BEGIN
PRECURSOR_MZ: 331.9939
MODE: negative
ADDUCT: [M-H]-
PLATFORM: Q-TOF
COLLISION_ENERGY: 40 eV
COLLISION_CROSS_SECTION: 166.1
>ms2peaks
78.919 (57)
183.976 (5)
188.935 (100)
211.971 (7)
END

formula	C12H13BrFNO4
smiles	CN(CCC(=O)O)C(=O)COc1ccc(Br)cc1F
name	3-[2-(4-bromo-2-fluorophenoxy)-N-methylacetamido]propanoic acid
